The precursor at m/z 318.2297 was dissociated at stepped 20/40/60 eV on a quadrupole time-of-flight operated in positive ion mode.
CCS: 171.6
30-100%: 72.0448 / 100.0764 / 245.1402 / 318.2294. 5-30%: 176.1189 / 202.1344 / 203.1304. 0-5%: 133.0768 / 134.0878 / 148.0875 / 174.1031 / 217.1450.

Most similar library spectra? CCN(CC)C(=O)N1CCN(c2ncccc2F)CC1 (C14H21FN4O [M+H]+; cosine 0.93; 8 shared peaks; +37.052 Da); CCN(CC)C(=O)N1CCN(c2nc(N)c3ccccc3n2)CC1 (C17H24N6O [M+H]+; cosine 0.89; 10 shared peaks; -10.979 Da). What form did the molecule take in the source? [M+H]+. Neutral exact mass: 317.2216. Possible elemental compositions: C17H27N5O (+2.7 ppm), C17H35NS2 (+4.2 ppm), C14H31N5OS (-7.9 ppm); 8 CHNOPSFCl formulas within 10 ppm. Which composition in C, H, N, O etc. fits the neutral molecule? C17H27N5O. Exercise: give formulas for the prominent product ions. 245.1402 C13H17N4O+; 203.1304 C11H15N4+; 176.1189 C10H14N3+; 100.0764 C5H10NO+; 72.0448 C3H6NO+. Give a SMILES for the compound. CCN(CC)C(=O)N1CCN(c2ncc3c(n2)CCCC3)CC1. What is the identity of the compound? N,N-diethyl-4-(5,6,7,8-tetrahydroquinazolin-2-yl)piperazine-1-carboxamide.
